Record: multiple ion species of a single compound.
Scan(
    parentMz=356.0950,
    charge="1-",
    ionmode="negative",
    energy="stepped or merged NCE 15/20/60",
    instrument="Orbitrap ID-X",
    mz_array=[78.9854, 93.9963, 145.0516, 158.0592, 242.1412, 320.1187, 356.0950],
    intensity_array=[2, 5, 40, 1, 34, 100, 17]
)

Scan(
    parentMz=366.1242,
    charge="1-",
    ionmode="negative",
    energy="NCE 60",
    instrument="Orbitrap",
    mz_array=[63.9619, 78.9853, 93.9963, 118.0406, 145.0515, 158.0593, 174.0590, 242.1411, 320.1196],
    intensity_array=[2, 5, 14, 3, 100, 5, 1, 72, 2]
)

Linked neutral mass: 321.1256 from 356.0950 as [M+Cl]-; 321.1260 from 366.1242 as [M+HCOO]-
- Chemical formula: C14H19N5O2S
- Key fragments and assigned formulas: from the [M+HCOO]- precursor, 242.1411 C13H16N5-; 145.0515 C7H5N4-; 93.9963 CH4NO2S-; 78.9853 CH3O2S-
- Annotation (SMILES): CS(=O)(=O)N1CCC(CNc2ncnc3cnccc23)CC1
